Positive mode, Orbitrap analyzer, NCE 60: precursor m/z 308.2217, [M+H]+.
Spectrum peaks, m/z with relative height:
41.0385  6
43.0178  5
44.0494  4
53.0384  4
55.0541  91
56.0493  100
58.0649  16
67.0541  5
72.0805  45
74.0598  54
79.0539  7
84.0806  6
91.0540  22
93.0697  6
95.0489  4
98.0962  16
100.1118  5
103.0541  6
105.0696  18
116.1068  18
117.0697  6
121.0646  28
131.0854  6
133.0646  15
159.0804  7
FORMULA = C18H29NO3
CLASS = Phenols / Tyrosols and derivatives
NAME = Levobetaxolol
SMILES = CC(C)NCC(O)COc1ccc(CCOCC2CC2)cc1
